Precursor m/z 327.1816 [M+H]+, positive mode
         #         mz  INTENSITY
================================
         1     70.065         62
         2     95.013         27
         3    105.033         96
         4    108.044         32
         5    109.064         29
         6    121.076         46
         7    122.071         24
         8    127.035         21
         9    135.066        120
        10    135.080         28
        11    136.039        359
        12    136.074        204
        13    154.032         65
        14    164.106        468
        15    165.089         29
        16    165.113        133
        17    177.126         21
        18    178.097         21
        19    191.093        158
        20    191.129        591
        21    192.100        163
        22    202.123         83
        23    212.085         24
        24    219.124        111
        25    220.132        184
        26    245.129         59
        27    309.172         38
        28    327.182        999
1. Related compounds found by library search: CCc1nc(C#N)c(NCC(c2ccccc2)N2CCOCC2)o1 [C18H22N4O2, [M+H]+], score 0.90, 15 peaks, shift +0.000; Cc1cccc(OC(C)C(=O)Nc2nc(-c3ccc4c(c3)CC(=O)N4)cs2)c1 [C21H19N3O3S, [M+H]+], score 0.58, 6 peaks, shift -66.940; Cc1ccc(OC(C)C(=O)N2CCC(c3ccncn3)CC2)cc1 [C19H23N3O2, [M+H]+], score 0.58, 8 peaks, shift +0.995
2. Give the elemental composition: C18H22N4O2
3. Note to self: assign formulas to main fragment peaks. 191.129 C10H15N4+, 164.106 C8H12N4+, 136.074 C6H8N4+
4. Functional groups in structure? amide, benzene ring, pyrrolidine, pyrimidine
5. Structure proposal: Cc1cccc(OC(C)C(=O)Nc2cc(N3CCCC3)ncn2)c1
6. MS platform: Orbitrap ID-X
7. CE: stepped or merged NCE 20/45/60
